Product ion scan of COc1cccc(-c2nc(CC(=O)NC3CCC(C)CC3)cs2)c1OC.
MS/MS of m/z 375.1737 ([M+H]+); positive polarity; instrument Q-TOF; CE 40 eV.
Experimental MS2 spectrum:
mz,intensity,formula
97.1020,61,C7H13+
164.0709,58,
219.0350,41,C11H9NO2S+
220.0418,32,C11H10NO2S+
228.0354,46,C12H8N2OS+
229.0196,27,C12H7NO2S+
234.0589,999,C12H12NO2S+
236.0582,74,
246.0463,35,
247.0305,29,
261.0698,154,C13H13N2O2S+
262.0537,142,C13H12NO3S+
279.0797,85,C13H15N2O3S+
375.1740,38,C20H27N2O3S+
CCS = 196.1
